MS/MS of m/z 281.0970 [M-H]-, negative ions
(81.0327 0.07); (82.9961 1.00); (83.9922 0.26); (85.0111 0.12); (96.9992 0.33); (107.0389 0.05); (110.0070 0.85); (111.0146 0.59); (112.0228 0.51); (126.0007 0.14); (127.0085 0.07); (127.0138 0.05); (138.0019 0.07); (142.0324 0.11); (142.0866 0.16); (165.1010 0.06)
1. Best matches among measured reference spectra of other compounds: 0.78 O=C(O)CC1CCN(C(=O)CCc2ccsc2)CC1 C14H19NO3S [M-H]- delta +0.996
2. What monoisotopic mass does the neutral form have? 282.1038
3. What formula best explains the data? C13H18N2O3S
4. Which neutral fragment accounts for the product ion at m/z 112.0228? C8H11NO3
5. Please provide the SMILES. CC1CN(C(=O)CCc2cscn2)CCC1C(=O)O
6. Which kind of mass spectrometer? Bruker timsTOF Pro 2
7. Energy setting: 60 eV
8. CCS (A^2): 171.4
